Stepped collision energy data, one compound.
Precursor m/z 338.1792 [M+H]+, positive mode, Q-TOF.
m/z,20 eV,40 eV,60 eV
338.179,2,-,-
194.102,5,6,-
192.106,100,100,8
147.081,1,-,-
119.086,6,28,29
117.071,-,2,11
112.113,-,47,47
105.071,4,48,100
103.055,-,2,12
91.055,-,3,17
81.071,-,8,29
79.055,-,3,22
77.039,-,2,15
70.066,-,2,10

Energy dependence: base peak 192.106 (C8H18NO2S+) at low CE -> 105.071 (C8H9+) at high CE.
{"formula": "C18H27NO3S", "smiles": "C1(S(C)(=O)=O)CCCCC1N(C)C(=O)CCc1ccc(C)cc1"}
